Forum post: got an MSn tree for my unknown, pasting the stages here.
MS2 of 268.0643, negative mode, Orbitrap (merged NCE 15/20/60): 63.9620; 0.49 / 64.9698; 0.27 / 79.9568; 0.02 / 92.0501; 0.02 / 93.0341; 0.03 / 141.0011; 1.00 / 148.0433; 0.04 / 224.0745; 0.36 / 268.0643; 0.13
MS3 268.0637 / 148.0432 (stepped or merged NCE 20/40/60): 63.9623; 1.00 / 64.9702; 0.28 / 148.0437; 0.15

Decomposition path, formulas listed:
C12H14NO4S-, minus C7H4O2 gives C5H10NO2S-
1. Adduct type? [M-H]-
2. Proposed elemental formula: C12H15NO4S
3. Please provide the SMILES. O=C(O)c1ccccc1S(=O)(=O)N1CCCCC1
